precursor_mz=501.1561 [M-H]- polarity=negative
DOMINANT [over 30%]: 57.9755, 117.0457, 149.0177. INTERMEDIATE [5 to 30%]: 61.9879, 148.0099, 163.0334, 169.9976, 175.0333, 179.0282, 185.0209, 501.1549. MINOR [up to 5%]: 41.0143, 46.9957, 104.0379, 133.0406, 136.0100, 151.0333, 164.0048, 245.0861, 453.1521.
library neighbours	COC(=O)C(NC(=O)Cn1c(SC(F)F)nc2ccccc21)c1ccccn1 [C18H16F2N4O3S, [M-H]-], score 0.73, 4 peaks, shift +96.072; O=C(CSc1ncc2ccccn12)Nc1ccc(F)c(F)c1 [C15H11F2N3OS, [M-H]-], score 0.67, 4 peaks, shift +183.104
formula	C23H30N6OS3
precursor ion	C23H29N6OS3-
fragments	185.0209 C7H9N2S2-, 179.0282 C8H7N2OS-, 175.0333 C9H7N2S-, 163.0334 C8H7N2S-, 149.0177 C7H5N2S-, 148.0099 C7H4N2S-, 117.0457 C7H5N2-
class	Organic acids and derivatives > Carboxylic acids and derivatives > Amino acids, peptides, and analogues
smiles	CSc1cc(C)nc(SC)c1NC(=O)CN1CCN(CCSc2nc3ccccc3[nH]2)CC1
instrument	Orbitrap ID-X, MSn scans merged into one pseudo-MS2
collision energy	stepped or merged NCE 20/40/45/60
